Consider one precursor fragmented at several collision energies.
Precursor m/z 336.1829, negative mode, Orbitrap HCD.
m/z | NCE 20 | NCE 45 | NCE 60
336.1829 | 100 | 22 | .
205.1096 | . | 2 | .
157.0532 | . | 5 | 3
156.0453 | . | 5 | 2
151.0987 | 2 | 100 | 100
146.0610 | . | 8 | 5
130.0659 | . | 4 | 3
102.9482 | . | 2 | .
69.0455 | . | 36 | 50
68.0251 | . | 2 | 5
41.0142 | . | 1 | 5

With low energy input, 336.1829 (C19H22N5O-) is the prominent product ion; with high energy input, 151.0987 (C7H11N4-) is.
Question: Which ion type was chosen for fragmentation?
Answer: [M-H]-
Question: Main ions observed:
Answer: 151.0987 C7H11N4-
Question: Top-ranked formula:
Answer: C19H23N5O
Question: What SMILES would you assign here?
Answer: CCn1cnnc1C1CCCCN1C(=O)Cc1c[nH]c2ccccc12
Question: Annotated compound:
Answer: 1-[2-(4-ETHYL-4H-1,2,4-TRIAZOL-3-YL)PIPERIDIN-1-YL]-2-(1H-INDOL-3-YL)ETHAN-1-ONE
